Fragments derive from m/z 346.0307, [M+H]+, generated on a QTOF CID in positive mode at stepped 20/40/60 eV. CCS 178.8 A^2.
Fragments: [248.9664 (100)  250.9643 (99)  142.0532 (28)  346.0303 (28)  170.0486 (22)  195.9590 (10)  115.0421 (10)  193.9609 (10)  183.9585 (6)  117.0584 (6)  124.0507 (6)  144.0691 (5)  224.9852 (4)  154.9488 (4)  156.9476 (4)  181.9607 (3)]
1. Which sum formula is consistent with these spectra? C14H12BrN5O
2. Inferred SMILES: Cn1nccc1NC(=O)c1cn(-c2ccc(Br)cc2)cn1
